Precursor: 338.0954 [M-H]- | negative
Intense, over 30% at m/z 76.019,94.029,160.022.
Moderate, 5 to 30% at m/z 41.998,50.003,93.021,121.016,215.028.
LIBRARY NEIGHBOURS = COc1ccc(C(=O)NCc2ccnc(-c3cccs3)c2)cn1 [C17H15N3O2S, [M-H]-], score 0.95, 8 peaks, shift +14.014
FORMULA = C18H17N3O2S
DIAGNOSTIC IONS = 41.998 = cyanate
GROUPS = amide; pyridine; thiophene
SMILES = CCOc1ccc(C(=O)NCc2cncc(-c3cccs3)c2)cn1
INSTRUMENT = Orbitrap ID-X
COLLISION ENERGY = NCE 60%
